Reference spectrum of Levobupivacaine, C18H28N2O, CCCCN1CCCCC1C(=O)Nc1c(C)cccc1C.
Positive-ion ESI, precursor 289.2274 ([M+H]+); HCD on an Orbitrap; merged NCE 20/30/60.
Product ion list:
strong (>30%): 140.143
medium (5-30%): 289.228 98.096 84.080
weak (<5%): 56.049
